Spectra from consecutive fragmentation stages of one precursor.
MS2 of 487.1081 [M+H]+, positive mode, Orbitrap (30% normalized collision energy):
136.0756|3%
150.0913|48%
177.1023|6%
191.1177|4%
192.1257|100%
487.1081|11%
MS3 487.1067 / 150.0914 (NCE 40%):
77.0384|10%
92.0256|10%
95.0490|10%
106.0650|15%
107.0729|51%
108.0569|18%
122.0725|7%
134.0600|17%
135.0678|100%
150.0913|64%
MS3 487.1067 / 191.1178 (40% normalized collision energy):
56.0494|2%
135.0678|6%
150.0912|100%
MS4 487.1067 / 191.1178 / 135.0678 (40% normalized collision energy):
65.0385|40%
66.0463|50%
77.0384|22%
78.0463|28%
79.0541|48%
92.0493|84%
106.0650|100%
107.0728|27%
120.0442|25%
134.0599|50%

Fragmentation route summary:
C20H22F3N4O3S2+, minus C11H10F3N3O2S2 gives C9H12NO+
C20H22F3N4O3S2+, minus C9H7F3N2O2S2 gives C11H15N2O+, minus C3H6N gives C8H9NO+
{"formula": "C20H21F3N4O3S2", "smiles": "COc1cccc(N2CCN(S(=O)(=O)c3cc(-c4cc(C(F)(F)F)[nH]n4)sc3C)CC2)c1", "name": "1-(3-METHOXYPHENYL)-4-({2-METHYL-5-[5-(TRIFLUOROMETHYL)-1H-PYRAZOL-3-YL]THIOPHEN-3-YL}SULFONYL)PIPERAZINE"}
